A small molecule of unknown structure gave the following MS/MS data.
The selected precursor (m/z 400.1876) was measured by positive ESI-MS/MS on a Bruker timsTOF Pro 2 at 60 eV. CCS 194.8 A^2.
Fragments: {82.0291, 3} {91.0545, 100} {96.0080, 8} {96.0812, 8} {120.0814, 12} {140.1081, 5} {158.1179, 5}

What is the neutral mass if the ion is [M+H]+? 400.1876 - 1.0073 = 399.1803 Da.
formula_candidates=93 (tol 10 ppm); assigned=C21H25N3O5; error=+2.3 ppm; rdbe=11
Subformula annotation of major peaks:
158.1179 C8H16NO2+, loss of C13H10N2O3
140.1081 C8H14NO+, loss of C13H12N2O4
120.0814 C8H10N+, loss of C13H16N2O5
96.0812 C6H10N+, loss of C15H16N2O5
96.0080 C4H2NO2+, loss of C17H24N2O3
91.0545 C7H7+, loss of C14H19N3O5; benzyl/tropylium
Fragmentation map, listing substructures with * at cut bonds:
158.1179 *N1CCCC(CCC(=O)O)C1
96.0812 *CC1CCCN(*)C1
91.0545 *Cc1ccccc1
We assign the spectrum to 3-{1-[2-(3-benzyl-2,6-dioxo-1,2,3,6-tetrahydropyrimidin-1-yl)acetyl]piperidin-3-yl}propanoic acid, formula C21H25N3O5, SMILES O=C(O)CCC1CCCN(C(=O)Cn2c(=O)ccn(Cc3ccccc3)c2=O)C1.
